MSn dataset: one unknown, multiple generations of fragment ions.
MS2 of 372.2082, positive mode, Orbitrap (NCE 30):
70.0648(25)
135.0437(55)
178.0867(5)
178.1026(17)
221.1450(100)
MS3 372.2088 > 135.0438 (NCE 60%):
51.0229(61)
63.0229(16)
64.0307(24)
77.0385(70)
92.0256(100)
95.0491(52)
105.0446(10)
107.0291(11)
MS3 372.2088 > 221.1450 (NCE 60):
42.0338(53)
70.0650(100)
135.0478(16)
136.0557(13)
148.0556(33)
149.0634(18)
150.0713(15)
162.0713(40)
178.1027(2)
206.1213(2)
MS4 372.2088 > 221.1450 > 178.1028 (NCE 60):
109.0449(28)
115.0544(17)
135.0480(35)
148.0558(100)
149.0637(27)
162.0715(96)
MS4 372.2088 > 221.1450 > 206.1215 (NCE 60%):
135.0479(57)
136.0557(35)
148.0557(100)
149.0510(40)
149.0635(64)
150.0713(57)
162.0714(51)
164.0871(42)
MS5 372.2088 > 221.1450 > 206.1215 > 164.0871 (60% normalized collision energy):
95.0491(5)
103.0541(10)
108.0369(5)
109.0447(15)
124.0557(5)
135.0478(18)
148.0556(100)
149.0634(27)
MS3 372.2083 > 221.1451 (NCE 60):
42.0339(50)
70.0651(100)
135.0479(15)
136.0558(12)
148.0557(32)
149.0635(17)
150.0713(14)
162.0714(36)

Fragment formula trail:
C21H27FN3O2+ -(C13H20FN3)-> C8H7O2+
C21H27FN3O2+ -(C8H9NO2)-> C13H18FN2+ -(C2H5N)-> C11H13FN+
C21H27FN3O2+ -(C8H9NO2)-> C13H18FN2+ -(CH3)-> C12H15FN2+ -(C2H4N)-> C10H11FN+
Adduct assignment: [M+H]+
Composition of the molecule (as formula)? C21H26FN3O2
Canonical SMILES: COc1ccccc1C(=O)NC(C)c1cc(F)ccc1N1CCN(C)CC1
So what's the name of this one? N-{1-[5-fluoro-2-(4-methylpiperazin-1-yl)phenyl]ethyl}-2-methoxybenzamide
